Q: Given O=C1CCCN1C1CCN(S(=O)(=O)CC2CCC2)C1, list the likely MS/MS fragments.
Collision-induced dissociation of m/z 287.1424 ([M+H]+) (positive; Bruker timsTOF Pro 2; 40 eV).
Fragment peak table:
INTENSE, > 30 %: [70.0652 [C4H8N+] 86.0605 [C4H8NO+] 126.0922 [C7H12NO+] 127.0873 [C6H11N2O+] 138.0922 [C8H12NO+] 150.0797 155.1183 [C8H15N2O+] 183.0600 [C8H11N2OS+]]
MODERATE, 5–30 %: [68.0500 [C4H6N+] 69.0700 [C5H9+] 95.0610 [C5H7N2+] 95.0858 [C7H11+] 98.0066 [C4H4NS+] 98.0599 [C5H8NO+] 110.0602 [C6H8NO+] 110.0969 [C7H12N+] 116.0167 [C4H6NOS+] 121.0771 [C7H9N2+] 124.0763 [C7H10NO+]]
FAINT, ≤ 5 %: [153.1025 [C8H13N2O+]]
CCS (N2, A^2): 163.2
